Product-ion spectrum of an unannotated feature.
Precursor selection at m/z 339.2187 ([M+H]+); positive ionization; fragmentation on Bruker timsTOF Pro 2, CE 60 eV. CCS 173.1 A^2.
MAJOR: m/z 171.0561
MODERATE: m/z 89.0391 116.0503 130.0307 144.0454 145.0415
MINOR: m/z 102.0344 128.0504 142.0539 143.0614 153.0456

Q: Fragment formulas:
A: 171.0561 C10H7N2O+; 144.0454 C9H6NO+; 116.0503 C8H6N+
Q: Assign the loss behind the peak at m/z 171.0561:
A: C10H20N2
Q: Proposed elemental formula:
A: C20H26N4O
Q: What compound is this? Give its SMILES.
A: n1cccn1-c1ccccc1C(=O)N1CCCC(N2CCCCC2)C1
